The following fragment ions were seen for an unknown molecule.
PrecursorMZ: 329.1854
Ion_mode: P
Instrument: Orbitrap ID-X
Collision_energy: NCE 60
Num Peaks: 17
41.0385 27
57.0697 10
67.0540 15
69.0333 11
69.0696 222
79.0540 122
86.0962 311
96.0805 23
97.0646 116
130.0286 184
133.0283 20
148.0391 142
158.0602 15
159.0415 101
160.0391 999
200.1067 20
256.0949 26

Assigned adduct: [M+H]+. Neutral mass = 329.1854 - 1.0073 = 328.1781 Da.
Searched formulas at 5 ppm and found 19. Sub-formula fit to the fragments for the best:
C13H25N6O2P +1.4 ppm, 45%
C19H24N2O3 -1.7 ppm, 95%
C12H21FN8O2 +3.0 ppm, 45%
Looks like C19H24N2O3 is the answer: fragments fit, -1.7 ppm, RDBE 9.
Candidate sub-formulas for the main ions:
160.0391 C9H6NO2+, loss of C10H19NO
148.0391 C8H6NO2+, loss of C11H19NO
130.0286 C8H4NO+, loss of C11H21NO2
86.0962 C5H12N+, loss of C14H13NO3
69.0696 C5H9+, loss of C14H16N2O3
Solution: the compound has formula C19H24N2O3 and SMILES O=C(CCCCCN1C(=O)c2ccccc2C1=O)NC1CCCC1.
